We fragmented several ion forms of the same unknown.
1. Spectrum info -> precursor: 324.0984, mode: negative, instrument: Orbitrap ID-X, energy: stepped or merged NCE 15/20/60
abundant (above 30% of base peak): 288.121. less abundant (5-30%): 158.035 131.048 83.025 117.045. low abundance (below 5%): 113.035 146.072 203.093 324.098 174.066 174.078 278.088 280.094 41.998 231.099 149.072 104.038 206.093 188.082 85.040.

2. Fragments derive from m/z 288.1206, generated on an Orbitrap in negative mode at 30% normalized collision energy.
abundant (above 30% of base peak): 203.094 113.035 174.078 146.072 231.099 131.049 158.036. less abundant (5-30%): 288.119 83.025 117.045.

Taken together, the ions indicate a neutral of 289.1290 from 324.0984 as [M+Cl]-; 289.1279 from 288.1206 as [M-H]-.
Formula	C12H15N7O2
Fragments	from the [M-H]- precursor, 231.099 C10H11N6O-, 174.078 C8H8N5-, 117.045 C7H5N2-, 113.035 C4H5N2O2-, 83.025 C3H3N2O-
Name	2-amino-N-({[3-(1-methyl-1H-1,2,3,4-tetrazol-5-yl)phenyl]carbamoyl}methyl)acetamide
Smiles	c1ccc(-c2nnnn2C)cc1NC(=O)CNC(=O)CN
